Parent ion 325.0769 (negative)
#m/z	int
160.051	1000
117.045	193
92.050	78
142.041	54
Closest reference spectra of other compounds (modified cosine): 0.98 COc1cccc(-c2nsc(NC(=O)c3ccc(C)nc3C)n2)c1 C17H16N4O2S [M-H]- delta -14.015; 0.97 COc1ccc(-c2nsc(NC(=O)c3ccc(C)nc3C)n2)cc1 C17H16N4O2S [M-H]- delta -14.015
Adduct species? [M-H]-
Formula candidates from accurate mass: C16H14N4O2S (+1.3 ppm), C13H13ClF2N6 (-5.1 ppm), C23H15Cl (-6.3 ppm); 83 CHNOPSFCl formulas within 10 ppm
What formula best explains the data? C16H14N4O2S
Assign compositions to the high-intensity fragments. 117.045 C7H5N2-; 92.050 C6H6N-
Rings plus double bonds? 12
Any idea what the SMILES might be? COc1cccc(-c2nsc(NC(=O)c3cccnc3C)n2)c1
Instrument: Bruker timsTOF Pro 2
Which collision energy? 60 eV
Collision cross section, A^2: 248.3
